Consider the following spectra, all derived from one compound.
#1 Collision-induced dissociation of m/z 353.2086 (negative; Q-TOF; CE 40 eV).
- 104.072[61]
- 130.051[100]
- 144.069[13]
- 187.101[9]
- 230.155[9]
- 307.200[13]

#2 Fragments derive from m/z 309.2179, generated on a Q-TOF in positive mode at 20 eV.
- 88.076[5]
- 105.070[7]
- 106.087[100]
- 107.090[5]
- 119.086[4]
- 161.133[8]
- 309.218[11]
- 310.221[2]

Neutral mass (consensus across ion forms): 308.2104 from 353.2086 as [M+HCOO]-; 308.2106 from 309.2179 as [M+H]+
{"formula": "C17H28N2O3", "fragments": "from the [M+H]+ precursor, 161.133 C12H17+, 106.087 C4H12NO2+, 105.070 C8H9+, 88.076 C4H10NO+", "smiles": "COCC(O)CNC(=O)NC(c1ccccc1C)C(C)(C)C", "name": "1-[2,2-dimethyl-1-(2-methylphenyl)propyl]-3-(2-hydroxy-3-methoxypropyl)urea"}
